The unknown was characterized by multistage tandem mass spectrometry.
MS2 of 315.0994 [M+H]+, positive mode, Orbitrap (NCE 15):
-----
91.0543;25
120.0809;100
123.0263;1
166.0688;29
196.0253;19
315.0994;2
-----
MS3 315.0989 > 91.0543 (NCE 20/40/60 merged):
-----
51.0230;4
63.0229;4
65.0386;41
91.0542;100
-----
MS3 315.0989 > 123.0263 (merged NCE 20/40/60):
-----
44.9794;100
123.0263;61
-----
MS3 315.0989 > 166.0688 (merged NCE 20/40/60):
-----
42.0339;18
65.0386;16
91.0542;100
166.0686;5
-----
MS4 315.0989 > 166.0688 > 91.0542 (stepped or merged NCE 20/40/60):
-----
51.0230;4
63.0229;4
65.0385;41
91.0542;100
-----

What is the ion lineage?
C17H19N2S2+ -(C10H12N2S2)-> C7H7+
C17H19N2S2+ -(C8H7NS)-> C9H12NS+ -(C2H5NS)-> C7H7+
What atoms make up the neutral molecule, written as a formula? C17H18N2S2. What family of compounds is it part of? Benzylamines. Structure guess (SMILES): N1(Cc2ccccc2)CN(Cc2ccccc2)CSC1=S. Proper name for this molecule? Sulbentine.
